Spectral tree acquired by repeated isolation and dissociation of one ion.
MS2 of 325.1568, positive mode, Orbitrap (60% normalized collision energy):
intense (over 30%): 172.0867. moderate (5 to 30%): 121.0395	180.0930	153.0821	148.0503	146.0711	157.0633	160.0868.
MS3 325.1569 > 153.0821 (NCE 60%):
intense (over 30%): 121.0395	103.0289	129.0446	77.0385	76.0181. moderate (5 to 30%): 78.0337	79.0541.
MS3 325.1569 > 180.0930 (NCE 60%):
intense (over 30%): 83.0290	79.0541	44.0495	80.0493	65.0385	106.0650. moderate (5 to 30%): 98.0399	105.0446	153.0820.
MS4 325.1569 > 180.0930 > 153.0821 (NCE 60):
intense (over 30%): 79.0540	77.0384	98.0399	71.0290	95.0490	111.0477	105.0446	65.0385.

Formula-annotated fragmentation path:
C17H18FN6+ -(C8H7N3)-> C9H11FN3+ -(CHN)-> C8H10FN2+
ADDUCT	[M+H]+
FORMULA	C17H17FN6
SMILES	N#Cc1cccc(N2CCN(c3ncnc(C4CC4)c3F)CC2)n1
